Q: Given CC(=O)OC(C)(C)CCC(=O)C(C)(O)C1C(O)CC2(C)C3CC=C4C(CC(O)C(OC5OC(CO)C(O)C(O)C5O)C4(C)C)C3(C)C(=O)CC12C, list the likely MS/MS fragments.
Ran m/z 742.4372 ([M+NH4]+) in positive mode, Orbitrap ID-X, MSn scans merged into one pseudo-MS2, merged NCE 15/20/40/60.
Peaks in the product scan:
503.337 999, 113.096 595, 485.326 535, 665.389 347, 95.085 304, 467.316 253, 149.096 145, 69.070 138, 335.222 130, 107.085 127, 43.018 116, 159.117 114, 133.101 106, 119.086 105, 449.306 104, 167.107 103
